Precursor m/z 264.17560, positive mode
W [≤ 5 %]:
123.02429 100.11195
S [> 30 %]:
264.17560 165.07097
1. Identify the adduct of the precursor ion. [M+H]+
2. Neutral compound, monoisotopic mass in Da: 263.1685
3. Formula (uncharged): C16H22FNO
4. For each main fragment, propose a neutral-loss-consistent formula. 165.07097 C10H10FO+; 123.02429 C7H4FO+
5. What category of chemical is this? Organic oxygen compounds > Organooxygen compounds > Carbonyl compounds
6. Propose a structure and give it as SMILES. CC1CCN(CCCC(=O)c2ccc(F)cc2)CC1
7. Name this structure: Melperone
8. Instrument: Orbitrap ID-X
9. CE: NCE 20%
